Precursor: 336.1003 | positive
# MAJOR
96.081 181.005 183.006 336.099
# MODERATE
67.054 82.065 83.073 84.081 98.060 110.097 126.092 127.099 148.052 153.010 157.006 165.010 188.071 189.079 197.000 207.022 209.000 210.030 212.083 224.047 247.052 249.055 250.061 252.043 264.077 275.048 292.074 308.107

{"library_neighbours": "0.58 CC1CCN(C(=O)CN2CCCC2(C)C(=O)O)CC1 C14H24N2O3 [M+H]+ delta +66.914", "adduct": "[M+H]+", "candidate_formulas": "C17H18ClNO4 (+1.8 ppm), C21H12F3N (+2.5 ppm), C9H15FN7O4P (+6.9 ppm); 77 CHNOPSFCl formulas within 10 ppm", "formula": "C17H18ClNO4", "groups": "phenol, tertiary amine, benzene ring, morpholine, aryl chloride", "smiles": "O=c1cc(CN2CCOC3CCCC32)c2cc(Cl)c(O)cc2o1", "instrument": "Bruker timsTOF Pro 2", "collision_energy": "40 eV", "ccs": "178.6"}
